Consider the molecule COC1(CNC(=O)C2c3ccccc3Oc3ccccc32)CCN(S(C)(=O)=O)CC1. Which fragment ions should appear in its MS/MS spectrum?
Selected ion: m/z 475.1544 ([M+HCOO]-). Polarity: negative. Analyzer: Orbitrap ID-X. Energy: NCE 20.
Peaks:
# MEDIUM, 5–30 %
44.998, 429.148
# STRONG, > 30 %
181.065
